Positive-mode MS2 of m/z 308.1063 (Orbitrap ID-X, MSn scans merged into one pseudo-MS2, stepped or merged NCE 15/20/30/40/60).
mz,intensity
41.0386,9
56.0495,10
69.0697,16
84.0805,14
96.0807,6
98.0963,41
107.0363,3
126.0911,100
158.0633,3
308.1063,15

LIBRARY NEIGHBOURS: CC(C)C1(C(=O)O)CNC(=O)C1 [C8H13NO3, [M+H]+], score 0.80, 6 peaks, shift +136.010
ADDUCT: [M+H]+
NEUTRAL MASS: 307.0991
CANDIDATE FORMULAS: C14H17N3O3S (-0.1 ppm), C11H21ClF3NOS (+1.9 ppm), C15H10FN7 (+2.8 ppm), C11H18FN3O4S (-3.8 ppm); 25 CHNOPSFCl formulas within 5 ppm
FORMULA: C14H17N3O3S
DIAGNOSTIC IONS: 84.0805 = tetrahydropyridinium (piperidine type)
SMILES: CN1CCCC(CSc2nnc(-c3ccoc3C)o2)C1=O
